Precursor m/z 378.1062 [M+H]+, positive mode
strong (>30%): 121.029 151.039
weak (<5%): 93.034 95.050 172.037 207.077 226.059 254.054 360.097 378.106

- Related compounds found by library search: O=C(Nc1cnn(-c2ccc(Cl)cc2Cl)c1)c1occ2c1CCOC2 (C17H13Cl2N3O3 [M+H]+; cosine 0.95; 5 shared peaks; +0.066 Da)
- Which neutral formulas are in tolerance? C18H14F3N3O3 (+0.5 ppm), C20H18ClF2NO2 (-1.3 ppm), C10H24ClN5O4S2 (+8.2 ppm), C9H17F6N3O6 (-8.6 ppm); 128 CHNOPSFCl formulas within 10 ppm
- What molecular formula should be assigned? C18H14F3N3O3
- SMILES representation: O=C(Nc1cnn(-c2cccc(C(F)(F)F)c2)c1)c1occ2c1CCOC2
- What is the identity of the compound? N-{1-[3-(trifluoromethyl)phenyl]-1H-pyrazol-4-yl}-4H,6H,7H-furo[3,4-c]pyran-1-carboxamide
- MS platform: Bruker timsTOF Pro 2
- CE: 40 eV
- Collision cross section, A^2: 194.7
